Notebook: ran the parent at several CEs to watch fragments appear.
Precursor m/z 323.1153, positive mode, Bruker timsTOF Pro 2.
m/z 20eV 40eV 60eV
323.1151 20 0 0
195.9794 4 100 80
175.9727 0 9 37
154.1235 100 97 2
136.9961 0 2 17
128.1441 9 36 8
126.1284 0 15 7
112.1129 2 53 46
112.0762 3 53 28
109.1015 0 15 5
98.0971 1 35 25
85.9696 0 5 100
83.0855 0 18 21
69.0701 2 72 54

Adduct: [M+H]+
Fragments: 195.9794 C4HF3N3OS+; 175.9727 C4F2N3OS+; 154.1235 C9H16NO+; 128.1441 C8H18N+; 126.1284 C8H16N+; 112.1129 C7H14N+; 112.0762 C6H10NO+; 109.1015 C8H13+
Formula: C12H17F3N4OS
Smiles: CC(C)C1CCN(C(=O)Nc2nnc(C(F)(F)F)s2)CC1
Name: 4-(propan-2-yl)-N-[5-(trifluoromethyl)-1,3,4-thiadiazol-2-yl]piperidine-1-carboxamide
